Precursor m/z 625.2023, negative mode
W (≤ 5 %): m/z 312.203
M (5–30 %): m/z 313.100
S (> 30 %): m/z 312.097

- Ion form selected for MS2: [2M-H]-
- Which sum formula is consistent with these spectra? C14H14F3N3O2
- Assigned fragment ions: 312.097 C14H13F3N3O2-
- MS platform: Bruker timsTOF Pro 2
- CE: 20 eV
- Collision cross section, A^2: 217.0
